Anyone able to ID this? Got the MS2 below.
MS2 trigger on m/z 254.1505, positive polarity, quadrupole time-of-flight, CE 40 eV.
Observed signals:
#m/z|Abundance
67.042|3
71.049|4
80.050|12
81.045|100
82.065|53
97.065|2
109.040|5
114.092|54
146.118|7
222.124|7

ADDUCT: [M+H]+
NEUTRAL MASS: 253.1426
PRECURSOR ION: C12H20N3O3+
FORMULA: C12H19N3O3
RDBE: 5
SMILES: COCC1CC(OC)CN1C(=O)Cc1ccn[nH]1
